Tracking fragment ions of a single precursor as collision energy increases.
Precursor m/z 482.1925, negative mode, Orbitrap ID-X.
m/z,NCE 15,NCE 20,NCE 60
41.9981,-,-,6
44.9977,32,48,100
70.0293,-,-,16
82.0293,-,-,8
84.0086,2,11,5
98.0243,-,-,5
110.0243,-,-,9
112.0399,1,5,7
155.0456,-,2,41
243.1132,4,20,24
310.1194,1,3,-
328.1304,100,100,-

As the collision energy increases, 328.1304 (C17H18N3O4-) gives way to 44.9977 (CHO2-) as the dominant ion.
adduct: [M+HCOO]-
fragments: 328.1304 C17H18N3O4-; 243.1132 C14H15N2O2-; 155.0456 C6H7N2O3-; 84.0086 C3H2NO2-; 70.0293 C3H4NO-; 44.9977 CHO2-
formula: C24H27N3O5
smiles: C(NC(=O)C1CC(O)CN1C(=O)OCc1ccccc1)C(=O)N1CCc2ccccc2C1
